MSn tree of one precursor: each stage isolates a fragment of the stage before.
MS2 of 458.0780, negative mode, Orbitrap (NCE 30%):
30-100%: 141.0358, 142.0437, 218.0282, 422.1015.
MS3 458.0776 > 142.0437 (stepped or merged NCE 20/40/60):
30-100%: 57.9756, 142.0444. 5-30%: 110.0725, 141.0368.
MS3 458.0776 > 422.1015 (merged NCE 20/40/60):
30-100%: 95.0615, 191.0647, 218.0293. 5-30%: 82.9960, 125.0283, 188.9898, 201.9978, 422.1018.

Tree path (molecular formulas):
C19H22ClFN3O3S2- -(ClH)-> C19H21FN3O3S2-
Which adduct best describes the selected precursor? [M+Cl]-. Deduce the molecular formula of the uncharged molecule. C19H22FN3O3S2. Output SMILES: CCOc1ccc(S(=O)(=O)NCC(c2ccsc2)n2nc(C)cc2C)cc1F.
